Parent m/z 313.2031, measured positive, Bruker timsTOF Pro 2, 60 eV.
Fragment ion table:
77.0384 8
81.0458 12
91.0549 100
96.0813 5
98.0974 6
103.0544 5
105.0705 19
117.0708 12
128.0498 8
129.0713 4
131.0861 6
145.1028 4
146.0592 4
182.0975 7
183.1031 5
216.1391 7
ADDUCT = [M+H]+
FORMULA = C18H24N4O
GROUPS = urea; benzene ring; piperidine; pyrazole
SMILES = CC1(C)CCN(C(=O)NCc2cc[nH]n2)CC1c1ccccc1
NAME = 4,4-dimethyl-3-phenyl-N-[(1H-pyrazol-3-yl)methyl]piperidine-1-carboxamide
